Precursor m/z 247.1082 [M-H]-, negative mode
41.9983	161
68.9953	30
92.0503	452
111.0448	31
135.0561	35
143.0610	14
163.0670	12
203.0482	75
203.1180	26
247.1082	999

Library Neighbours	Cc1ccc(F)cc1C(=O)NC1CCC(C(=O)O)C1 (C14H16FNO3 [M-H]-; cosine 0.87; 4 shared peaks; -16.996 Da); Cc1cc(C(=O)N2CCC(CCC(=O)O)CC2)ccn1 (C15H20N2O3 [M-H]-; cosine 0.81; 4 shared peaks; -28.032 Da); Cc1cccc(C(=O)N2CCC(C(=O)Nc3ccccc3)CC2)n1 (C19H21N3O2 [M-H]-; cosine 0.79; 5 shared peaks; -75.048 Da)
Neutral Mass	248.1161
Candidate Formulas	C8H17ClN6O (+1.0 ppm), C11H18F2N2S (-1.6 ppm), C7H17N6O2P (+1.7 ppm), C13H16N2O3 (-2.5 ppm); 6 CHNOPSFCl formulas within 5 ppm
Formula	C13H16N2O3
Diagnostic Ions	41.9983 = cyanate
Smiles	Cc1ccc(C(=O)NC2CCC(C(=O)O)C2)cn1
Instrument	Orbitrap ID-X, MSn scans merged into one pseudo-MS2
Collision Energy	stepped or merged NCE 20/40/45/60
